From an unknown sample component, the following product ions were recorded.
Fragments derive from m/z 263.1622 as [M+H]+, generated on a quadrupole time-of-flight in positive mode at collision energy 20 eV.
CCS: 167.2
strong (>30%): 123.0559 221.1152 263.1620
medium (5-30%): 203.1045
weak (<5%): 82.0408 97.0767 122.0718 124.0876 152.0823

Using [M+H]+, the arithmetic 263.1622 - 1.0073 gives 262.1549 Da for M.
Got 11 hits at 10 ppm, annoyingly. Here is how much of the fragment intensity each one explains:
C9H19FN6O2 -1.6 ppm, 95%
C14H21F3O +1.8 ppm, 52%
C12H18N6O +2.7 ppm, 100%
C16H22O3 -7.5 ppm, 52%
C11H22N2O5 +7.8 ppm, 52%
Record: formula C12H18N6O; mass accuracy +2.7 ppm; RDBE 7; chosen by fragment support.
Fragment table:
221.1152 C9H13N6O+, loss of propene (C3H6)
203.1045 C9H11N6+, loss of C3H8O
124.0876 C6H10N3+, loss of C6H9N3O
123.0559 C6H7N2O+, loss of C6H12N4
Fragmentation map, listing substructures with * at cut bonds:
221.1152 *n1cnnc1CNC(=O)c1cc(C)nn1C
124.0876 *Cc1nncn1C(C)C
123.0559 *C(=O)c1cc(C)nn1C
It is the C12H18N6O compound drawn as Cc1cc(C(=O)NCc2nncn2C(C)C)n(C)n1.
